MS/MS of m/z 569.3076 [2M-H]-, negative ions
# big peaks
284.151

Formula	C14H23NO5
Fragments	284.151 C14H22NO5-
Instrument	Bruker timsTOF Pro 2
Collision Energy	60 eV
Ccs	247.9
